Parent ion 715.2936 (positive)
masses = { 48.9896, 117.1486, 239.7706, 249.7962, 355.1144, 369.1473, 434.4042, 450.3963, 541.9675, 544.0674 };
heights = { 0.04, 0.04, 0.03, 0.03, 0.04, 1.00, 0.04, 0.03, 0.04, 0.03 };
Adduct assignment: [2M+Na]+. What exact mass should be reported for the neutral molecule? 346.1529. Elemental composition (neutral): C18H22N2O5. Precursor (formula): C36H44N4NaO10+. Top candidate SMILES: O=C(CN1CCCCC(O)C1=O)NC1(c2ccc3c(c2)OCO3)CC1. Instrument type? Bruker timsTOF Pro 2. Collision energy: stepped 20/40/60 eV. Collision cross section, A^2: 239.6.
